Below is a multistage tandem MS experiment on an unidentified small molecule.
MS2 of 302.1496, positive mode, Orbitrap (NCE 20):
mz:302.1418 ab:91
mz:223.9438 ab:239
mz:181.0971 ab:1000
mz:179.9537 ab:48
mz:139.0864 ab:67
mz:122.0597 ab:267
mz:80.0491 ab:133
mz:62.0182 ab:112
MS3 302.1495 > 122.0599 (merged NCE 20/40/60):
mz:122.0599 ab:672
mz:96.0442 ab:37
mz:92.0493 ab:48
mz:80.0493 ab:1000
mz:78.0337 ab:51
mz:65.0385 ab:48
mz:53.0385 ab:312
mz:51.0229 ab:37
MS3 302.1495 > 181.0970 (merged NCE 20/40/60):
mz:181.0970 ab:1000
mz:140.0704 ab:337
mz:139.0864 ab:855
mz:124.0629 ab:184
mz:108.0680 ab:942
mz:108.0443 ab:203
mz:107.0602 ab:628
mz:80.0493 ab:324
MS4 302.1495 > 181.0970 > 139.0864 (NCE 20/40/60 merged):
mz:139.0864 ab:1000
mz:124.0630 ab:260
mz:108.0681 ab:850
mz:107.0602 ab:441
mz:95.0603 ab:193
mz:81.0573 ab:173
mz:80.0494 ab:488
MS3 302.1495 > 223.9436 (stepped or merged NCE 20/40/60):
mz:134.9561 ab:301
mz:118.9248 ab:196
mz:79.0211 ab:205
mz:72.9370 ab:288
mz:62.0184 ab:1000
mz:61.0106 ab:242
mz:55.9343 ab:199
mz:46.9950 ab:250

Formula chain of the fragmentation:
C16H20N3O3+ -(C9H12N2O2)-> C7H8NO+
C16H20N3O3+ -(C7H7NO)-> C9H13N2O2+ -(C2H2O)-> C7H11N2O+
{"adduct": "[M+H]+", "formula": "C16H19N3O3", "smiles": "COc1ccc(NC(C)=O)cc1NC(=O)CCn1cccc1", "name": "N-[5-(acetylamino)-2-methoxyphenyl]-3-(1H-pyrrol-1-yl)propanamide"}
